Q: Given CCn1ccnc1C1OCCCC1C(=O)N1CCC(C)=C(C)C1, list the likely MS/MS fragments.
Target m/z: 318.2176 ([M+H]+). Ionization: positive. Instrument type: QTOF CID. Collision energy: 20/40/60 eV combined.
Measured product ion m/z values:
96.0813 18 C6H10N+
107.0607 3 C6H7N2+
109.0766 3 C6H9N2+
111.0447 8 C6H7O2+
123.0560 7 C6H7N2O+
133.0767 5 C8H9N2+
135.0924 5 C8H11N2+
161.1082 4 C10H13N2+
163.1238 3 C10H15N2+
179.0827 6 C9H11N2O2+
189.1033 3 C11H13N2O+
207.1140 100 C11H15N2O2+
209.1243 3
318.2183 30 C18H28N3O2+
